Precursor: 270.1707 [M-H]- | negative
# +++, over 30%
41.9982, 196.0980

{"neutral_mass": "271.1784", "candidate_formulas": "C14H25NO4 (-1.4 ppm), C15H26FNS (+3.6 ppm), C7H22FN7O3 (+4.3 ppm)", "formula": "C14H25NO4", "fragments": "196.0980 C10H14NO3-, 41.9982 CNO-", "diagnostic_ions": "41.9982 = cyanate", "smiles": "CC(C)(C)OC(=O)NC(CC(=O)O)C1CCCCC1", "instrument": "Orbitrap ID-X", "collision_energy": "NCE 20"}
